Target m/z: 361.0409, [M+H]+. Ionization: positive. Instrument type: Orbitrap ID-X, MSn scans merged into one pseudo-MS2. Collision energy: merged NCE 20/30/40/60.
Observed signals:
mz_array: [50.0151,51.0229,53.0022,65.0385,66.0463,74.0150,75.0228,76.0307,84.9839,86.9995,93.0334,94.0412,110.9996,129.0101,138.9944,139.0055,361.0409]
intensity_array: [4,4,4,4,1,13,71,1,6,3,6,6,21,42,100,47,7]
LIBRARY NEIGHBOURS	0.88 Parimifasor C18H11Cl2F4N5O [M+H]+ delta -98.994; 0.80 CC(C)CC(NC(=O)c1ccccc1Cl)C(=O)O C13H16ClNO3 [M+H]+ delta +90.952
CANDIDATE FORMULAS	C17H13ClN2O3S (+0.2 ppm), C11H16F3N2O2PS2 (-1.9 ppm), C10H19Cl2N4O2PS (-2.0 ppm), C11H8N10OS2 (+3.4 ppm), C11H15Cl2F5O3 (+5.0 ppm); 83 CHNOPSFCl formulas within 5 ppm
FORMULA	C17H13ClN2O3S
FRAGMENTS	138.9944 C7H4ClO+, 110.9996 C6H4Cl+, 75.0228 C6H3+, 74.0150 C6H2+
SMILES	CSc1nc2cc3c(cc2n1C(=O)c1cccc(Cl)c1)OCCO3
